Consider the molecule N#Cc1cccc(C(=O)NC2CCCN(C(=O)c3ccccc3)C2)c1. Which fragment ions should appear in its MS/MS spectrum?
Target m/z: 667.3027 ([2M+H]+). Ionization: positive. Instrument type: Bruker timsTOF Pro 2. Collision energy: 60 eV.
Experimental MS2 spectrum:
strong (>30%): 105.0341 [C7H5O+]
medium (5-30%): 77.0389 [C6H5+] 84.0812 [C5H10N+] 334.1551 [C20H20N3O2+]
weak (<5%): 188.1083 [C12H14NO+]
Ion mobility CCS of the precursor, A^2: 240.2
